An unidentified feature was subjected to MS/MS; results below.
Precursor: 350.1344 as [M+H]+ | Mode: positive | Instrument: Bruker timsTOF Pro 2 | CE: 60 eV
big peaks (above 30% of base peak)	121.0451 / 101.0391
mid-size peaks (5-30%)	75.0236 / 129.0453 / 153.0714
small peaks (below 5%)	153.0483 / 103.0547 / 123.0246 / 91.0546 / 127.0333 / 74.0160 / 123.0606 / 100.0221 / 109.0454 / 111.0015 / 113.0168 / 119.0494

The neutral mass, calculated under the [M+H]+ assumption, is 350.1344 - 1.0073 = 349.1271 Da.
Elemental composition C17H20FN3O2S (+3.1 ppm, RDBE 9), picked from 75 formulas within 10 ppm.
Peak-by-peak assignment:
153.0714 C9H10FO+, loss of C8H11N3OS
153.0483 C7H9N2S+, loss of C10H12FNO2
121.0451 C8H6F+, loss of C9H15N3O2S
103.0547 C8H7+, loss of C9H14FN3O2S
101.0391 C8H5+, loss of C9H16FN3O2S
Solution: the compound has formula C17H20FN3O2S and SMILES COC(C)(C(=O)N1CCN(c2nccs2)CC1)c1ccccc1F.
